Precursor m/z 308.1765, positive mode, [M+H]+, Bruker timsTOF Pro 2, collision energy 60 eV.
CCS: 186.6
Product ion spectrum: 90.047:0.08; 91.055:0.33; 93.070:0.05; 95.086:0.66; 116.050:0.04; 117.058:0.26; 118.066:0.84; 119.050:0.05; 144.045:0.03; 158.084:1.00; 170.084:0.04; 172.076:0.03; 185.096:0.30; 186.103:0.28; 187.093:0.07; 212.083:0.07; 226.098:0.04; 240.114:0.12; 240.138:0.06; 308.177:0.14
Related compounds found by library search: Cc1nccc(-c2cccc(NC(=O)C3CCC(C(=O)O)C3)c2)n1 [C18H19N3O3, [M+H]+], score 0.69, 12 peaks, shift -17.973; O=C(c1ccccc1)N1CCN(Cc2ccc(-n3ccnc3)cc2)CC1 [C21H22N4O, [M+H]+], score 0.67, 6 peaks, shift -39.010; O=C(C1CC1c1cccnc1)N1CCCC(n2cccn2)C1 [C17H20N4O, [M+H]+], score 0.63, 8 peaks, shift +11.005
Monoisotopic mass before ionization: 307.1685
Determine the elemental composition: C19H21N3O
Report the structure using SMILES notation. Cc1nccc(-c2cccc(NC(=O)C3CC4CCC3C4)c2)n1
